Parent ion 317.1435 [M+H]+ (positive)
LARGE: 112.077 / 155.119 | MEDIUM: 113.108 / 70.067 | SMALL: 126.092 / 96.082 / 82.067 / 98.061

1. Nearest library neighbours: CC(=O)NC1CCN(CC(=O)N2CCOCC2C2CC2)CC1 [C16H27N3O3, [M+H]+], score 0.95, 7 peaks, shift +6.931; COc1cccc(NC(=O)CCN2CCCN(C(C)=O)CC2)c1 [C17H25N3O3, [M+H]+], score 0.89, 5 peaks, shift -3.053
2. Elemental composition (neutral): C16H20N4OS
3. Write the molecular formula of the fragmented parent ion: C16H21N4OS+
4. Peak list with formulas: 155.119 C8H15N2O+; 126.092 C7H12NO+; 113.108 C6H13N2+; 112.077 C6H10NO+; 70.067 C4H8N+
5. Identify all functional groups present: amide, tertiary amine, benzene ring, piperidine
6. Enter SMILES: CC(=O)NC1CCN(Cc2nnc(-c3ccccc3)s2)CC1
7. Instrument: Bruker timsTOF Pro 2
8. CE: 40 eV
9. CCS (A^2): 178.7
